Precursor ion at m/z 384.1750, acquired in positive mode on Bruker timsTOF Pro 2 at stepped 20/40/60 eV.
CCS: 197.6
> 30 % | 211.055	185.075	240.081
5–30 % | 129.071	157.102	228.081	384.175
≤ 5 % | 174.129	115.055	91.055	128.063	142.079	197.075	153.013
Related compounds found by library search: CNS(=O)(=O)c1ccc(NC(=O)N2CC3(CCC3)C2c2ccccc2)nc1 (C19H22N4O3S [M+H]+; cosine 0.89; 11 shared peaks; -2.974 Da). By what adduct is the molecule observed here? [M+H]+. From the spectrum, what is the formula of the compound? C21H25N3O2S. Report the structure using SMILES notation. O=C(Nc1ncc(C2CCOCC2)s1)N1CC2(CCC2)C1c1ccccc1. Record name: N-[5-(oxan-4-yl)-1,3-thiazol-2-yl]-1-phenyl-2-azaspiro[3.3]heptane-2-carboxamide.
